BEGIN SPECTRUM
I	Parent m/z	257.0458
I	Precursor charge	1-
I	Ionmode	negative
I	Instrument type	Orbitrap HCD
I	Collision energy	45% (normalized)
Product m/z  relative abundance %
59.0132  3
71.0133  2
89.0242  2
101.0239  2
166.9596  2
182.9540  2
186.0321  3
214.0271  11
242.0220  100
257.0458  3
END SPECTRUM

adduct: [M-H]-
neutral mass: 258.0528
formula: C14H10O5
rdbe: 10
class: Organoheterocyclic compounds > Benzopyrans
name: Gentisin
smiles: COc1cc(O)c2c(=O)c3cc(O)ccc3oc2c1
reported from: Gentiana lutea, Calophyllum teysmannii, Swertia petiolata, among others
